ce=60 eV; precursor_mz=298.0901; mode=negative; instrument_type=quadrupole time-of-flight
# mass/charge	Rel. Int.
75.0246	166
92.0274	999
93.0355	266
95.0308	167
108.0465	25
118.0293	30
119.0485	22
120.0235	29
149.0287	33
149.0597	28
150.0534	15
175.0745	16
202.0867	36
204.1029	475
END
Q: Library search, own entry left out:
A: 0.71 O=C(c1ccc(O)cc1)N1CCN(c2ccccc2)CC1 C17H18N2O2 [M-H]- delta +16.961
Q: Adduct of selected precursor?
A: [M-H]-
Q: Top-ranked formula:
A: C14H15F2NO4
Q: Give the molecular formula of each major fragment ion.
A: 204.1029 C12H14NO2-, 202.0867 C12H12NO2-, 149.0287 C8H4FNO-, 118.0293 C7H4NO-, 75.0246 C6H3-
Q: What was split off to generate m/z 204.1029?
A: C2F2O2
Q: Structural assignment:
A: O=C(O)C1CCN(C(=O)c2cccc(OC(F)F)c2)CC1
